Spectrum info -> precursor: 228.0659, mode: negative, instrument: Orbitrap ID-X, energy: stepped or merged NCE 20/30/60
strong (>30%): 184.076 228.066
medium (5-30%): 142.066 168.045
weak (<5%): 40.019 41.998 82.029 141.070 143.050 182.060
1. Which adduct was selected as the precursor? [M-H]-
2. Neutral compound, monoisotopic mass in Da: 229.0739
3. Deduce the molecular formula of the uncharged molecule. C13H11NO3
4. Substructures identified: carboxylic acid, benzene ring, pyridine
5. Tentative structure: Cc1[nH]c(=O)c(C(=O)O)cc1-c1ccccc1
